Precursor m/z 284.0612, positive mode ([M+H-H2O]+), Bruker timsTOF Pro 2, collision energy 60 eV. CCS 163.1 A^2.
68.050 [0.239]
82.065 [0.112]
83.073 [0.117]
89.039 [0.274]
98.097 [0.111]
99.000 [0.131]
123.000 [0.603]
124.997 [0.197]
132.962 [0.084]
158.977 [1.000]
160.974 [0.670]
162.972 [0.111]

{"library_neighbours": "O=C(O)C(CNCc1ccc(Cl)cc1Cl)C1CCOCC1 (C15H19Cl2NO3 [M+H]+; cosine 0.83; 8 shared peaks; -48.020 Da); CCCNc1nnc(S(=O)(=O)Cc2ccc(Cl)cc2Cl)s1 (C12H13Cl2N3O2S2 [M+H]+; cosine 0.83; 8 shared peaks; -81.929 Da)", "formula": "C14H17Cl2NO2", "groups": "amide, alcohol, benzene ring, aryl chloride", "smiles": "c1c(CC(=O)N(C)CC(O)C2CC2)ccc(Cl)c1Cl", "name": "N-(2-cyclopropyl-2-hydroxyethyl)-2-(3,4-dichlorophenyl)-N-methylacetamide"}
